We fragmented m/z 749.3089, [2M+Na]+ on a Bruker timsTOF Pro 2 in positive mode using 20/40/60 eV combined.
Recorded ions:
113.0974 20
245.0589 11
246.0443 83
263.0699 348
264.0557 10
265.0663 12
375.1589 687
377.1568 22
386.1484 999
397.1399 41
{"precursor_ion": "C42H42N6NaO6+", "fragments": "386.1484 C21H21N3NaO3+; 263.0699 C17H11O3+", "formula": "C21H21N3O3", "rdbe": "13", "smiles": "c1(NC(=O)COc2cccc3c2OC(C)(C)C3)ccc(-n2cccn2)cc1", "name": "2-[(2,2-dimethyl-2,3-dihydro-1-benzofuran-7-yl)oxy]-N-[4-(1H-pyrazol-1-yl)phenyl]acetamide"}
